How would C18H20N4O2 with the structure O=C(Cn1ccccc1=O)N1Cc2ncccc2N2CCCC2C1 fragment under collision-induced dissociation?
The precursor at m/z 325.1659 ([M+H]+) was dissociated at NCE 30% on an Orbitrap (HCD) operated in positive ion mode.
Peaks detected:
peak_mz;rel. int.;Annotation
108.0441;10;C6H6NO+
136.0390;100;C7H6NO2+
190.1339;73;C11H16N3+
